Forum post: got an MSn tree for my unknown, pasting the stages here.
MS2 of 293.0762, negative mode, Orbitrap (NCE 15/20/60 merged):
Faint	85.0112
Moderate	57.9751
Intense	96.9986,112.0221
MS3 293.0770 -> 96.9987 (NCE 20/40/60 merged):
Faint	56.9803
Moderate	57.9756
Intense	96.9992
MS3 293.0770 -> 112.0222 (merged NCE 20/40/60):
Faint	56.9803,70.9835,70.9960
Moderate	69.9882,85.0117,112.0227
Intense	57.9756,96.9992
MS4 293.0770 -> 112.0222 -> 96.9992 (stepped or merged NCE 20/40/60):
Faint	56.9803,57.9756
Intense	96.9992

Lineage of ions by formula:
C14H14FN2O2S- -(C10H11FNO2)-> C4H3NS-
C14H14FN2O2S- -(C9H8FNO2)-> C5H6NS- -(CH3)-> C4H3NS-
Which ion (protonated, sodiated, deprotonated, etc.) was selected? [M-H]-. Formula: C14H15FN2O2S. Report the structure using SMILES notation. Cc1ncc(CN(C)C(C(=O)O)c2ccccc2F)s1.
